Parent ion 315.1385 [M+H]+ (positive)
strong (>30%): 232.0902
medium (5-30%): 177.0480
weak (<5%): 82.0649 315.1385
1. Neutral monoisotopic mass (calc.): 314.1314
2. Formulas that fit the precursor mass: C15H18N6S (-0.5 ppm), C12H27O5PS (-1.5 ppm), C10H21F2N4O3P (-2.3 ppm), C10H22N2O9 (-4.2 ppm); 23 CHNOPSFCl formulas within 5 ppm
3. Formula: C15H18N6S
4. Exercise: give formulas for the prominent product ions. 232.0902 C12H14N3S+; 177.0480 C9H9N2S+
5. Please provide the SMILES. Cn1ncnc1CN1CCN(c2nsc3ccccc23)CC1
6. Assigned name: 3-{4-[(1-methyl-1H-1,2,4-triazol-5-yl)methyl]piperazin-1-yl}-1,2-benzothiazole
7. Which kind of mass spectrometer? Orbitrap ID-X
8. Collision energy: NCE 30
